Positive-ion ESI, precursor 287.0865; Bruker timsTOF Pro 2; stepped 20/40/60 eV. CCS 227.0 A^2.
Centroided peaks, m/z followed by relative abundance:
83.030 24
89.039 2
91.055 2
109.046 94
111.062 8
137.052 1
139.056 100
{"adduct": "[M+H]+", "formula": "C12H15FN2O3S", "precursor_ion": "C12H16FN2O3S+", "fragments": "139.056 C8H8FO+, 109.046 C7H6F+, 83.030 C5H4F+", "rdbe": "6", "smiles": "CNC(=O)NC(=O)CSCc1cc(F)ccc1OC"}
